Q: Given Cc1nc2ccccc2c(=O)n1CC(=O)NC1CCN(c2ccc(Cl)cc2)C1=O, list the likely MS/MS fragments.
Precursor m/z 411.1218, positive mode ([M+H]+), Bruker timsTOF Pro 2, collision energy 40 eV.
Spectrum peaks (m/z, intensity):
> 140.0265|2 = C7H7ClN+
> 143.0609|15 = C9H7N2+
> 144.0448|17 = C9H6NO+
> 173.0716|100 = C10H9N2O+
> 201.0664|23 = C11H9N2O2+
> 251.0590|5 = C12H12ClN2O2+
CCS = 197.1
